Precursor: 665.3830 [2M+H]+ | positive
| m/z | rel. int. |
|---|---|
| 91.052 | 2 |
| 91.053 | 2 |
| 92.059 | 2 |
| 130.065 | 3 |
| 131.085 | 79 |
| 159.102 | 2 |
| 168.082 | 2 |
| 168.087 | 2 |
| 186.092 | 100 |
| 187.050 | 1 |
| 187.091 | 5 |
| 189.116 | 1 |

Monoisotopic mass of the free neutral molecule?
332.1889
Chemical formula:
C22H24N2O
Which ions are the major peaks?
186.092 C12H12NO+, 131.085 C10H11+, 130.065 C9H8N+
Compute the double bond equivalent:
12
Output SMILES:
O=C(CCCc1c[nH]c2ccccc12)NC1CCCc2ccccc21
Instrument:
Bruker timsTOF Pro 2
Energy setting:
60 eV
Collision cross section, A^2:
263.6
